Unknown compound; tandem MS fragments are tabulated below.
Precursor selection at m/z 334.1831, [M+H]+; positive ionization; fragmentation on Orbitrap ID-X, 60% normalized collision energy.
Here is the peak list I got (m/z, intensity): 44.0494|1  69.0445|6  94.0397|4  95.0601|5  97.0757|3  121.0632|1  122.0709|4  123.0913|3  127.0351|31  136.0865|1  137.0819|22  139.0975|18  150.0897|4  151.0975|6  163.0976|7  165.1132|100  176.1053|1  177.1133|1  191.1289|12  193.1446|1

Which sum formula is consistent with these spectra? C17H21F2N5
Give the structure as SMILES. CCNc1ccnc(N2CCN(Cc3ccc(F)c(F)c3)CC2)n1
